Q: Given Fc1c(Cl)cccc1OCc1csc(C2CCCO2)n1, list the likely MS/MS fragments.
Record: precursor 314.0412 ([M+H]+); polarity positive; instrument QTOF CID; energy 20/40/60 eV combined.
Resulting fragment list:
70.995 36
71.049 431 C4H7O+
99.014 22 C4H5NS+
113.029 23 C5H7NS+
138.038 22 C7H8NS+
150.038 332 C8H8NS+
168.048 999
314.042 159 C14H14ClFNO2S+
Ion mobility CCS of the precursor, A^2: 165.6
